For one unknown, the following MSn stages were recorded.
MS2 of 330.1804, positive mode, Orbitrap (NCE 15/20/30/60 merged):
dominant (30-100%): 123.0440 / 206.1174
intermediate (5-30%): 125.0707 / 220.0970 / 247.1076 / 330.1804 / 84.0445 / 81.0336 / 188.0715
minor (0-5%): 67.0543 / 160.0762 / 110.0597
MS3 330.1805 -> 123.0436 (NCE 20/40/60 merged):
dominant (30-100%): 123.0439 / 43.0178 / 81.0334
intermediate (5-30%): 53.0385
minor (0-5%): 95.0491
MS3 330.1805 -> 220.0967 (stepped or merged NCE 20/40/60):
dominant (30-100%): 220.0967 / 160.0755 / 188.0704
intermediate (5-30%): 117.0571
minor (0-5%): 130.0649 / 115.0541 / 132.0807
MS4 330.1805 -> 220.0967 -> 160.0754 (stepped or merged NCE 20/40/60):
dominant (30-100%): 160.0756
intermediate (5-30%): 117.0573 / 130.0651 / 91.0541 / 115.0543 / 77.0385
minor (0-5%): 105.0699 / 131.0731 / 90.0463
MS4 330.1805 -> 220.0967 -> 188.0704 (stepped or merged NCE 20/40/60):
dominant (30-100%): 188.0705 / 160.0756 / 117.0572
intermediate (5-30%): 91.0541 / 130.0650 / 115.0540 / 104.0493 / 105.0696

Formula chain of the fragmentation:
C18H24N3O3+ -(C11H17N3O)-> C7H7O2+
C18H24N3O3+ -(C6H10N2)-> C12H14NO3+ -(C2H4O2)-> C10H10NO+
C18H24N3O3+ -(C6H10N2)-> C12H14NO3+ -(CH4O)-> C11H10NO2+
1. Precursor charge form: [M+H]+
2. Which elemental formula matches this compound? C18H23N3O3
3. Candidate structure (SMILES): Cc1cc(OC2CCN(C(=O)c3cc(C)oc3C)CC2)nc(C)n1
